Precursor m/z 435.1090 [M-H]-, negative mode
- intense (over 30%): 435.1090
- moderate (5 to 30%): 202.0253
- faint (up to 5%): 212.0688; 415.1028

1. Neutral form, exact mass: 436.1159
2. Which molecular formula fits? C20H16F4N4O3
3. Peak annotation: 415.1028 C20H14F3N4O3-; 202.0253 C9H4N3O3-
4. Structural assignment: Cc1cc(C(=O)N2CCC(F)(c3cccc(C(F)(F)F)c3)C2)nc2[nH]c(=O)[nH]c(=O)c12
5. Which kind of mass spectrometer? Orbitrap ID-X
6. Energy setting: 20% (normalized)
